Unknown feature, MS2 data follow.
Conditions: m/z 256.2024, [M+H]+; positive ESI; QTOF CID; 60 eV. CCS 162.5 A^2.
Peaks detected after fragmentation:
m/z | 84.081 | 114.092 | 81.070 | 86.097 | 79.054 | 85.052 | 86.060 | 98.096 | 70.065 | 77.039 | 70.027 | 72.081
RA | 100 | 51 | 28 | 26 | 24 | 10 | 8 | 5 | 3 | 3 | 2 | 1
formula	C13H25N3O2
smiles	C1(C(=O)NC2CCCCC2N)CN(CC)CCO1
